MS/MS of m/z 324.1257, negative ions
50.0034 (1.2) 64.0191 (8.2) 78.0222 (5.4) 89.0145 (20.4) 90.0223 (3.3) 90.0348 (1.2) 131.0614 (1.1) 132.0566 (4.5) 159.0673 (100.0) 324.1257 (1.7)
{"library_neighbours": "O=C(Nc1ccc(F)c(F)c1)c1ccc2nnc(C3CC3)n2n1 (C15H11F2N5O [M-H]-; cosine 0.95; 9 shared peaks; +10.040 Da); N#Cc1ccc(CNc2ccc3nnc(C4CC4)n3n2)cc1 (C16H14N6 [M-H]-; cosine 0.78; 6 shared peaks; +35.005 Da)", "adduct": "[M-H]-", "candidate_formulas": "C12H16F5N5 (+1.2 ppm), C16H20FNO5 (+1.3 ppm), C9H17F6N5O (-2.3 ppm), C17H16FN5O (-2.8 ppm), C19H20ClN3 (-4.9 ppm); 21 CHNOPSFCl formulas within 5 ppm", "formula": "C17H16FN5O", "precursor_ion": "C17H15FN5O-", "fragments": "159.0673 C8H7N4-", "smiles": "c1(F)ccc(CCNC(=O)c2ccc3nnc(C4CC4)n3n2)cc1", "instrument": "Orbitrap ID-X, MSn scans merged into one pseudo-MS2", "collision_energy": "stepped or merged NCE 20/30/40/60"}
